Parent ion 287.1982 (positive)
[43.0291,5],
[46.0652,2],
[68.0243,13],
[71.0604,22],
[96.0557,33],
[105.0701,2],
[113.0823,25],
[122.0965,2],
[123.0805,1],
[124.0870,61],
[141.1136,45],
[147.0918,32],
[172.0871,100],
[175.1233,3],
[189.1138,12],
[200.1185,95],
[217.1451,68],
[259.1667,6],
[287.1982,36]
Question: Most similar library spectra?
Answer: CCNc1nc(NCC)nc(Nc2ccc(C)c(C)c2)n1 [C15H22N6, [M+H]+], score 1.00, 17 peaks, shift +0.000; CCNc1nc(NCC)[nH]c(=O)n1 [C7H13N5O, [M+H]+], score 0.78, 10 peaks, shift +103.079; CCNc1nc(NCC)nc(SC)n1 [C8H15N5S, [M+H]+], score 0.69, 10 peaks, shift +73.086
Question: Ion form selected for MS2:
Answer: [M+H]+
Question: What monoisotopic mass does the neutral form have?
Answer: 286.1906
Question: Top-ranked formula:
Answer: C15H22N6
Question: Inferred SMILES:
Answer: CCNc1nc(NCC)nc(Nc2cc(C)cc(C)c2)n1
Question: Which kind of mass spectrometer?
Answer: Orbitrap ID-X
Question: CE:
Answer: NCE 45
